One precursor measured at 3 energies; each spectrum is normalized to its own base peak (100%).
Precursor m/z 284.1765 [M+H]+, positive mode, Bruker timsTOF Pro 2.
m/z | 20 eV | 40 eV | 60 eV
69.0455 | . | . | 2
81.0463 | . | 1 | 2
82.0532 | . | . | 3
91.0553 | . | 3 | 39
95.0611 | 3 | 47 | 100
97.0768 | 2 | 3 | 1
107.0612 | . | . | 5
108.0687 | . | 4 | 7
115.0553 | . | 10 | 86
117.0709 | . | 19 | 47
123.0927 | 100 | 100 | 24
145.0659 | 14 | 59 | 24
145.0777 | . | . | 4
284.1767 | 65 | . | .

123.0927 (C7H11N2+) rules the low-energy spectrum, and 95.0611 (C5H7N2+) rules the high-energy one.
Based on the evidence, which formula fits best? C17H21N3O. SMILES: CCn1ccnc1C(C)NC(=O)c1ccc2c(c1)CCC2.
